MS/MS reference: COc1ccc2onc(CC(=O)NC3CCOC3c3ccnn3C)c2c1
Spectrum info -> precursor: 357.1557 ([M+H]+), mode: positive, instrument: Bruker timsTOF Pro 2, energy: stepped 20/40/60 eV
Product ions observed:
MAJOR, over 30%: m/z 150.1035 357.1565
MODERATE, 5 to 30%: m/z 95.0612 138.1034 151.0872 162.0560 168.1141 176.0827 194.0932 275.1031 321.1355 339.1456
Ion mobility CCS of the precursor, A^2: 185.7
